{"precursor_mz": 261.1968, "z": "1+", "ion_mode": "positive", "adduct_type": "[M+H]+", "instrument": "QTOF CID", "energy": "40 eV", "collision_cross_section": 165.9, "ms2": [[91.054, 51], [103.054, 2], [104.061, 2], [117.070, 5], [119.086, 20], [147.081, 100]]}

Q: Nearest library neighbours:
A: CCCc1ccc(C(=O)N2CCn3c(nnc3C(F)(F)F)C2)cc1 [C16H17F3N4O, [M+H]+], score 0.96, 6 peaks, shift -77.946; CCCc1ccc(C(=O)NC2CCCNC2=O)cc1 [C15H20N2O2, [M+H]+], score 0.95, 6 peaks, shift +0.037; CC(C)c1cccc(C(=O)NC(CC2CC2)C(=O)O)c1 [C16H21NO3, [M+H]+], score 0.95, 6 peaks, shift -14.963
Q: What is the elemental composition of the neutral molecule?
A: C16H24N2O
Q: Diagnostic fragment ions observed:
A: 91.054 = benzyl/tropylium
Q: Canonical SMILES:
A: CCCc1ccc(C(=O)N2CCC(N)CC2C)cc1
